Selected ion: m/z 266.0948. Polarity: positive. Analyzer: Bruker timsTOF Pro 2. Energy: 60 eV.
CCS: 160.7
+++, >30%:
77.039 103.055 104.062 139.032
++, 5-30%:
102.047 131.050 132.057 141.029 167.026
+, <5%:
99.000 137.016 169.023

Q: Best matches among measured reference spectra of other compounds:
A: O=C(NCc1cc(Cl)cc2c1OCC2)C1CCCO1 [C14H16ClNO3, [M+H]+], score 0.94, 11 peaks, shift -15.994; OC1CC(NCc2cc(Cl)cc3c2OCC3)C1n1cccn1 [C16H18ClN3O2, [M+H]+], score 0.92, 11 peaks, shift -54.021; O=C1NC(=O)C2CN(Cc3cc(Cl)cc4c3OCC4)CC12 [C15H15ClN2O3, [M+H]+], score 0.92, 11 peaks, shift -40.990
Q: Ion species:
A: [M+H]+
Q: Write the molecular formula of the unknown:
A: C14H16ClNO2
Q: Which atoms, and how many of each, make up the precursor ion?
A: C14H17ClNO2+
Q: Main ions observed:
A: 139.032 C8H8Cl+, 104.062 C8H8+, 103.055 C8H7+, 102.047 C8H6+, 77.039 C6H5+
Q: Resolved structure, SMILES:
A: O=C(NCc1cc(Cl)cc2c1OCC2)C1CCC1
